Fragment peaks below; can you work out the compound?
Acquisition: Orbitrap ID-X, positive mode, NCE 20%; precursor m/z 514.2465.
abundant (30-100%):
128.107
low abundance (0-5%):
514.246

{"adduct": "[M+H]+", "neutral_mass": "513.2376", "precursor_ion": "C29H32N5O4+", "fragments": "128.107 C7H14NO+", "formula": "C29H31N5O4", "class": "Benzenoids > Benzene and substituted derivatives > Anilides", "groups": "amide, methoxy, tertiary amine, aniline nitrogen, benzene ring, morpholine, pyrimidine", "smiles": "COc1cc2c(Nc3ccc(NC(=O)c4ccccc4)cc3)ncnc2cc1OCCCN1CCOCC1"}
